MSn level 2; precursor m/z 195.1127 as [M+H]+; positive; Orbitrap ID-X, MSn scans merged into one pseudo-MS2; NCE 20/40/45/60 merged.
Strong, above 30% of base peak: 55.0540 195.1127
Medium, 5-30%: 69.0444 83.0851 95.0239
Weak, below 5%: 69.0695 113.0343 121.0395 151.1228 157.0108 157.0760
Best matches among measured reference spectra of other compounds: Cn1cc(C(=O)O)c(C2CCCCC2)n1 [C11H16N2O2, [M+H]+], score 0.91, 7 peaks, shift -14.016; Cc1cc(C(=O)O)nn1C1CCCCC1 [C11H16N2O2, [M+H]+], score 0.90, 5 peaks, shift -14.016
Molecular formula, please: C10H14N2O2
What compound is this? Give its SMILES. O=C(O)c1cn[nH]c1C1CCCCC1
